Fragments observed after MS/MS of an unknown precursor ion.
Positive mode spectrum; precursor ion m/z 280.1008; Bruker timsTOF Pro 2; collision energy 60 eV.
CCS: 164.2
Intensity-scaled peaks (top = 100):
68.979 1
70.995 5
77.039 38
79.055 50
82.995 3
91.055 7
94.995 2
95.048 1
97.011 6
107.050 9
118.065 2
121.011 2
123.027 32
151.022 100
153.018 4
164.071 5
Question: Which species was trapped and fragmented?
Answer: [M+H]+
Question: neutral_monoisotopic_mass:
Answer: 279.0929
Question: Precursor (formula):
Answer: C14H18NO3S+
Question: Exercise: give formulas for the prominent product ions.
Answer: 151.022 C8H7OS+, 79.055 C6H7+, 77.039 C6H5+
Question: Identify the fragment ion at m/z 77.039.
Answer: C6H5+
Question: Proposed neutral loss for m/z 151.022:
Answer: C6H11NO2
Question: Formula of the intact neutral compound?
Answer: C14H17NO3S
Question: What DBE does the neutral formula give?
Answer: 7
Question: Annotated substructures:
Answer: carboxylic acid; amide; thiophene
Question: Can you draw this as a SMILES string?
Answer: C1CC(NC(=O)c2cc3c(s2)CCC3)C(C(=O)O)C1
